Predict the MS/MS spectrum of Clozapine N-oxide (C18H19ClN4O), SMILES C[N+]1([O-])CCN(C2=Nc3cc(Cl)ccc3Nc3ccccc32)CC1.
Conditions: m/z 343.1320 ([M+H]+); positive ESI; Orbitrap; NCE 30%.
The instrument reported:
{"ms2": [[82.0649, 18, "C5H8N+"], [85.0759, 28, "C4H9N2+"], [99.0915, 22, "C5H11N2+"], [215.0376, 24, "C12H8ClN2+"], [227.0377, 28, "C13H8ClN2+"], [239.0378, 17, "C14H8ClN2+"], [243.0565, 100], [244.0643, 59, "C13H11ClN3+"], [245.0484, 19], [256.0642, 99, "C14H11ClN3+"], [268.0645, 15, "C15H11ClN3+"], [299.1073, 20, "C16H16ClN4+"]]}
